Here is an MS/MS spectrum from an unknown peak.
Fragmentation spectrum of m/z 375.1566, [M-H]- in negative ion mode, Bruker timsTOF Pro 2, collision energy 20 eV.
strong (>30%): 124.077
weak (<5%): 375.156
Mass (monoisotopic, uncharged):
376.1634
What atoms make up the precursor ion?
C19H23N2O6-
Major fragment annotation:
124.077 C7H10NO-
Going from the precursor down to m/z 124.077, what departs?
C12H13NO5
Molecular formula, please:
C19H24N2O6
Count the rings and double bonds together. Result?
9
What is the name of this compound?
3-[(5-tert-butyl-1,2-oxazol-3-yl)formamido]-3-(2,4-dimethoxyphenyl)propanoic acid
Q: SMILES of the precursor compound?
COc1ccc(C(CC(=O)O)NC(=O)c2cc(C(C)(C)C)on2)c(OC)c1
